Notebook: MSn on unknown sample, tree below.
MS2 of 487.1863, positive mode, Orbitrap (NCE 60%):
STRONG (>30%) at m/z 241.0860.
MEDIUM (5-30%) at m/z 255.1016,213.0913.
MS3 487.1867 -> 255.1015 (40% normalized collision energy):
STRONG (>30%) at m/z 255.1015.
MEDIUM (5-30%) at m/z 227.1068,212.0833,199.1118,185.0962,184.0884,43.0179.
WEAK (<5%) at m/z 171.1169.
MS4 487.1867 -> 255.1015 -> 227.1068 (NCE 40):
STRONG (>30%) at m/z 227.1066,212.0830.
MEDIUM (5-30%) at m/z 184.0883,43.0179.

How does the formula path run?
C28H27N2O6+ -(C12H12N2O3)-> C16H15O3+ -(CO)-> C15H15O2+
Which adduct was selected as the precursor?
[M+H]+
From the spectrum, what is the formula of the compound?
C28H26N2O6
Which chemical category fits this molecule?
Phenylpropanoids and polyketides / Coumarins and derivatives
Please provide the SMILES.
Cc1oc2cc3oc(=O)c(CCC(=O)NC(Cc4c[nH]c5ccccc45)C(=O)O)c(C)c3cc2c1C
Identify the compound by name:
EiM07-28450
